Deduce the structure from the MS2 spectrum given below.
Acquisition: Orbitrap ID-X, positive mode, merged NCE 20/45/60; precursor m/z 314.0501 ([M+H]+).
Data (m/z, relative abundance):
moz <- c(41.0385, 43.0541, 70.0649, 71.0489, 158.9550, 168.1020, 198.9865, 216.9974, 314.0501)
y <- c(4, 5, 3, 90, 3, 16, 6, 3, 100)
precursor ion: C12H17BrN3O2+
fragments: 198.9865 C7H8BrN2+; 168.1020 C9H14NO2+; 71.0489 C4H7O+; 43.0541 C3H7+; 41.0385 C3H5+
formula: C12H16BrN3O2
groups: amide; pyrazole; aryl bromide
smiles: O=C(C1CCCO1)N1CC(Cn2cc(Br)cn2)C1
